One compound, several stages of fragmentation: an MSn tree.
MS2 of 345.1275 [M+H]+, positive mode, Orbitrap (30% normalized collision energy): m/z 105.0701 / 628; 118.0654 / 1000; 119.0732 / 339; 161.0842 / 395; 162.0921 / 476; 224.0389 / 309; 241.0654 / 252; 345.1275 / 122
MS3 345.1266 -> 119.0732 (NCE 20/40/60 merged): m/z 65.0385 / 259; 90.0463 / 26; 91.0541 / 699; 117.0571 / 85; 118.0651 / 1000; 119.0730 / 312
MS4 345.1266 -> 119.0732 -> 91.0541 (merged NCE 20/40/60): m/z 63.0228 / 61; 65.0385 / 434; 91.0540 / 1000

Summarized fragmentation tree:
C18H21N2O3S+ -(C10H12NO3S)-> C8H9N+ -(CH2N)-> C7H7+
Write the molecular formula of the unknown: C18H20N2O3S. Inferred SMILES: c1cc2c(cc1S(=O)(=O)NC(C)c1ccccc1)CCN2C(C)=O.
